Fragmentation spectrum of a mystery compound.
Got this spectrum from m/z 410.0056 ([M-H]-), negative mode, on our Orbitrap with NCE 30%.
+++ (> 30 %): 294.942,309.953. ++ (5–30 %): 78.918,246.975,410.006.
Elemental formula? C17H18BrNO4S
Please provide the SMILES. CC(C)C(NS(=O)(=O)c1ccc(-c2ccc(Br)cc2)cc1)C(=O)O
